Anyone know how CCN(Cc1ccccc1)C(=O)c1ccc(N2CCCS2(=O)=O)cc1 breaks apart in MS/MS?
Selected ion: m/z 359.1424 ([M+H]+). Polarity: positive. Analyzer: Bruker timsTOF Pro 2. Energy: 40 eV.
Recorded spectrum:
(91.055, 100) "C7H7+"
(132.045, 12) "C8H6NO+"
(223.055, 15)
(224.039, 64) "C10H10NO3S+"
(251.086, 3) "C12H15N2O2S+"
